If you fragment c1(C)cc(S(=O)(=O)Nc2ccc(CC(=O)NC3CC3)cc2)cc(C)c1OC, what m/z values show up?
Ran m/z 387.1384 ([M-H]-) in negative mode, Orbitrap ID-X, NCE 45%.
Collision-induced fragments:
41.998;7 CNO-
136.052;4
147.080;8
171.080;2
185.026;15 C8H9O3S-
198.103;3
199.111;3
209.083;3
224.106;100
225.114;34
268.132;37
289.076;5
307.143;19
308.151;69
372.112;3 C19H20N2O4S-
387.135;3 C20H23N2O4S-
